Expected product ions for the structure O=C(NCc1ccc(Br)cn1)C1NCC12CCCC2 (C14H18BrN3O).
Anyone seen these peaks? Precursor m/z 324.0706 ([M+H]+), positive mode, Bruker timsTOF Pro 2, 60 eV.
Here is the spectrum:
    67.055=36 (C5H7+)
    77.039=501 (C6H5+)
    79.055=678 (C6H7+)
    81.071=329 (C6H9+)
    82.066=59 (C5H8N+)
    90.035=215 (C6H4N+)
    91.042=292 (C6H5N+)
    91.055=93 (C7H7+)
    93.071=91 (C7H9+)
    94.066=64 (C6H8N+)
    95.074=57 (C6H9N+)
    95.086=39 (C7H11+)
    109.065=185 (C7H9O+)
    110.097=466 (C7H12N+)
    116.934=36
    142.949=328
    169.960=1000 (C6H5BrN+)
    184.972=53 (C6H6BrN2+)
    186.988=31 (C6H8BrN2+)
Ion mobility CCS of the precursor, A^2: 172.5
